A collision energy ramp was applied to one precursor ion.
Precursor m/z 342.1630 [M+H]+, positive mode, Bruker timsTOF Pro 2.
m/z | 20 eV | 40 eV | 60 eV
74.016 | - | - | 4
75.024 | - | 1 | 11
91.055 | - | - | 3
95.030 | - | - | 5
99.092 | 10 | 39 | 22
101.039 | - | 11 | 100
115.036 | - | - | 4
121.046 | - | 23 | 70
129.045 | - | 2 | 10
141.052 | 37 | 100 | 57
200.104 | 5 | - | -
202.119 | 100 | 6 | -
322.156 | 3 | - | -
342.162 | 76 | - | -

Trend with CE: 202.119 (C8H16N3O3+) dominant early, 101.039 (C8H5+) dominant late.
Formula	C16H21F2N3O3
Smiles	CC(c1ccc(F)cc1F)N1CCN(CC(=O)NCC(=O)O)CC1
Name	2-(2-{4-[1-(2,4-difluorophenyl)ethyl]piperazin-1-yl}acetamido)acetic acid
